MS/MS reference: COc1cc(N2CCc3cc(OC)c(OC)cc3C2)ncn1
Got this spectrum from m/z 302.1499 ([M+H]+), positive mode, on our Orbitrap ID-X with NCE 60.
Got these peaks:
strong (>30%): 138.066 [C6H8N3O+] 286.119 [C15H16N3O3+]
medium (5-30%): 133.065 [C9H9O+] 146.072 150.067 161.060 [C10H9O2+] 162.067 [C10H10O2+] 165.091 [C10H13O2+] 177.091 [C11H13O2+] 258.124 [C14H16N3O2+]
weak (<5%): 79.029 [C4H3N2+]
